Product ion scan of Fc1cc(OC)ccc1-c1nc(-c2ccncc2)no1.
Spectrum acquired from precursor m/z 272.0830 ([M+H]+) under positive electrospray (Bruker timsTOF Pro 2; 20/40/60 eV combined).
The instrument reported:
79.042	85	C5H5N+
105.045	100
121.040	934
229.065	20
257.060	21	C13H8FN3O2+
272.084	999	C14H11FN3O2+
Ion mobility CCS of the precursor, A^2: 164.8
